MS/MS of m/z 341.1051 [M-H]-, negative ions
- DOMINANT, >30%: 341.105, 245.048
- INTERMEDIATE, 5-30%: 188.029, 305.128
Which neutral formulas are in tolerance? C9H19FN6O5S (+0.6 ppm), C17H15FN4O3 (-1.3 ppm), C19H19ClN2O2 (-3.3 ppm), C12H18N6O4S (+4.0 ppm); 40 CHNOPSFCl formulas within 5 ppm
Elemental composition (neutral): C19H19ClN2O2
Interpreted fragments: 305.128 C19H17N2O2-, 245.048 C13H10ClN2O-
Tentative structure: O=C(Nc1ccccc1)c1ccc(Cl)c(NC(=O)C2CCCC2)c1
What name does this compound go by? 4-chloro-3-[(cyclopentylcarbonyl)amino]-N-phenylbenzamide
MS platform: Orbitrap ID-X
Collision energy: NCE 30
